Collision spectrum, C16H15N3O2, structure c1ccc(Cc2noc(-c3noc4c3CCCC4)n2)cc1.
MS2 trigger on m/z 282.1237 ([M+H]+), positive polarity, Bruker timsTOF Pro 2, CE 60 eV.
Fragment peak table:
77.0395 -> 8 C6H5+
89.0393 -> 6 C7H5+
90.0469 -> 3 C7H6+
91.0551 -> 100 C7H7+
104.0504 -> 10 C7H6N+
106.0657 -> 3 C7H8N+
116.0505 -> 6
117.0584 -> 25
131.0614 -> 10 C8H7N2+
132.0450 -> 5
159.0560 -> 3 C9H7N2O+
